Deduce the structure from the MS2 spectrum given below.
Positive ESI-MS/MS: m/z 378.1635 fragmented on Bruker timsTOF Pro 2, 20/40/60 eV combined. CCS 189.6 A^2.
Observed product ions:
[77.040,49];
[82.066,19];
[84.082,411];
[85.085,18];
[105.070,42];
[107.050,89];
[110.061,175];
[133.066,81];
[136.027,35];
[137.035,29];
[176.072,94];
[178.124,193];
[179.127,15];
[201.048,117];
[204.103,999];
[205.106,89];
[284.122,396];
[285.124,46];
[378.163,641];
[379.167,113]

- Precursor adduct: [M+H]+
- Identify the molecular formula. C19H21F2N3O3
- Structure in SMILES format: C(=O)(Nc1cccnc1OCC(F)F)N1CCC(Oc2ccccc2)CC1
